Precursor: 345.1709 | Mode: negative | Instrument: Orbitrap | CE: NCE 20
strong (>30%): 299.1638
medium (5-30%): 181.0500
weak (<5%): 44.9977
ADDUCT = [M+HCOO]-
CANDIDATE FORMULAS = C19H24O3 (+0.5 ppm), C9H22F2N6O3 (+1.8 ppm), C16H25FO4 (-3.3 ppm), C13H25N4O2P (+3.9 ppm); 11 CHNOPSFCl formulas within 5 ppm
FORMULA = C19H24O3
CLASS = Linear diarylheptanoids
GROUPS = phenol; alcohol; benzene ring
SMILES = Oc1ccc(CCCCC(O)CCc2ccc(O)cc2)cc1
NAME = (+)-Centrolobol
